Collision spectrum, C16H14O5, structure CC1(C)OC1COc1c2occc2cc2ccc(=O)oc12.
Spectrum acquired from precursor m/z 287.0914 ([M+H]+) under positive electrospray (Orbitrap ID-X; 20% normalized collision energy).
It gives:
#m/z|Abundance
67.054|18
85.064|26
201.018|9
203.034|100
227.070|4
243.065|4
269.081|11
287.092|2
